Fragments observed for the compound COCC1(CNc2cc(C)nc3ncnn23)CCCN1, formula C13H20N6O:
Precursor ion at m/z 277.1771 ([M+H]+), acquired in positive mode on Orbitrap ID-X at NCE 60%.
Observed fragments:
> [44.049, 16%]
> [45.033, 5%]
> [68.049, 2%]
> [79.054, 5%]
> [80.049, 2%]
> [81.057, 7%]
> [82.065, 3%]
> [96.081, 100%]
> [98.096, 5%]
> [108.055, 2%]
> [109.051, 7%]
> [150.077, 13%]
